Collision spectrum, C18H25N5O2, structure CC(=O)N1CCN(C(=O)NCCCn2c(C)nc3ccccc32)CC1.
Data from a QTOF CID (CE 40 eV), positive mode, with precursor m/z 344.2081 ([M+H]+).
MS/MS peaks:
# +, ≤ 5 %
70.066,86.060,87.092,99.056,101.071,129.102,194.130
# ++, 5–30 %
112.076,127.087,133.076,166.098,170.129,184.109
# +++, > 30 %
113.071,155.082,212.140,216.114
CCS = 170.2
